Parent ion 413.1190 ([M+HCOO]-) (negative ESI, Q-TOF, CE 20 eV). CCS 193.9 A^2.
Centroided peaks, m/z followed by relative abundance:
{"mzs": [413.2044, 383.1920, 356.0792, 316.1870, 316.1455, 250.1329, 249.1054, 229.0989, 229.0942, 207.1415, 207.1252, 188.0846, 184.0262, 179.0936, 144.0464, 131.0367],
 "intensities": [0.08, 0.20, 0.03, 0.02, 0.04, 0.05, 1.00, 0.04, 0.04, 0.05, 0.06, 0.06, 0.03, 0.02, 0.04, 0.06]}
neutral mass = 368.1206
precursor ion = C18H22FN2O6S-
fragments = 249.1054 C13H14FN2O2-
formula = C17H21FN2O4S
rdbe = 8
groups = amide; lactam; benzene ring; aryl fluoride
name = N-(1,1-dioxo-1lambda6-thiolan-3-yl)-N-[(2-fluorophenyl)methyl]-2-(2-oxopyrrolidin-1-yl)acetamide
smiles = O=C1CCCN1CC(=O)N(Cc1ccccc1F)C1CCS(=O)(=O)C1
